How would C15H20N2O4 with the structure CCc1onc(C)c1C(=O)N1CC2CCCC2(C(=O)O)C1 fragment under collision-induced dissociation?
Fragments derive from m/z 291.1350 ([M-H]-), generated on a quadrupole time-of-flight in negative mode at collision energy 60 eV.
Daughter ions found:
-----
• 65.9982 — 0.291
• 81.0220 — 0.221
• 81.0345 — 0.351
• 82.0298 — 0.117
• 83.0508 — 0.230
• 94.0292 — 0.455
• 95.0370 — 0.127
• 108.0320 — 0.179
• 108.0443 — 0.459
• 109.0398 — 0.621
• 110.0608 — 0.850
• 122.0247 — 0.150
• 123.0203 — 0.262
• 151.0512 — 0.162
• 154.0885 — 0.105
• 165.0666 — 1.000
-----
